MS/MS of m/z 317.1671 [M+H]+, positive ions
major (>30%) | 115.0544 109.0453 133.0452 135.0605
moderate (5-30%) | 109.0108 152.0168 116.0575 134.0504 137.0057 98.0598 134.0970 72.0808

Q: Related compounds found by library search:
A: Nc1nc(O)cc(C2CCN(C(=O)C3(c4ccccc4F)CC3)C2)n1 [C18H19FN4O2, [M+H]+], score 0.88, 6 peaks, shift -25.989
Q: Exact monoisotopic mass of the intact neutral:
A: 316.1587
Q: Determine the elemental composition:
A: C18H21FN2O2
Q: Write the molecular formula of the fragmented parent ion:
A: C18H22FN2O2+
Q: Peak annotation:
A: 134.0970 C9H12N+; 133.0452 C9H6F+; 115.0544 C9H7+; 109.0453 C7H6F+; 98.0598 C5H8NO+; 72.0808 C4H10N+
Q: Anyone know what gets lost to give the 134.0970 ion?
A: C9H10FNO2
Q: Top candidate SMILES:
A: C1(=O)CC(CNC(=O)CC=Cc2cccc(F)c2)CN1C1CC1
Q: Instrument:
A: Bruker timsTOF Pro 2
Q: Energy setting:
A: 60 eV
Q: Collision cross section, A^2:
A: 173.3
